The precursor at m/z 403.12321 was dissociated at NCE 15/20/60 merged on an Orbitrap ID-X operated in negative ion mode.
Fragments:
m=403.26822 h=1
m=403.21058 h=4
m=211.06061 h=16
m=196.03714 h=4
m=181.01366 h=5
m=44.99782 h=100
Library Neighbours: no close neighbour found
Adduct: [M+HCOO]-
Formula: C16H22O9
Class: Carbohydrates and carbohydrate conjugates
Np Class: Terpenoids; Monoterpenoids
Groups: ester; alcohol; methoxy; glycoside; benzene ring
Smiles: COC(=O)c1cc(OC)c(OC2OC(C)C(O)C(O)C2O)c(OC)c1
Name: 3,5-Dimethoxy-4-[(alpha-L-rhamnopyranosyl)oxy]benzoic acid methyl ester
Reported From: Fagraea gracilipes
